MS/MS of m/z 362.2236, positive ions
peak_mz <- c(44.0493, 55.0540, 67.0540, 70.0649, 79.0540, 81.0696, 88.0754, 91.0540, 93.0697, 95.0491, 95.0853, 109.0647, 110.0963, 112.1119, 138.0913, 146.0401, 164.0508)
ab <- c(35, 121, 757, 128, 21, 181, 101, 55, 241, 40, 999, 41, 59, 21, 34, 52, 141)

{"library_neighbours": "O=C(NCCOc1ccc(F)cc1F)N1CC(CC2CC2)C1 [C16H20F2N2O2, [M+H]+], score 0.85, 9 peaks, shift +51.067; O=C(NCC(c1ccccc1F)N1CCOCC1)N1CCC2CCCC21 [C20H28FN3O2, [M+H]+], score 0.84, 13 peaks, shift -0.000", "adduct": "[M+H]+", "formula": "C20H28FN3O2", "name": "3-cyclopropyl-N-[2-(2-fluorophenyl)-2-(morpholin-4-yl)ethyl]pyrrolidine-1-carboxamide", "smiles": "O=C(NCC(c1ccccc1F)N1CCOCC1)N1CCC(C2CC2)C1", "instrument": "Orbitrap ID-X", "collision_energy": "NCE 60"}
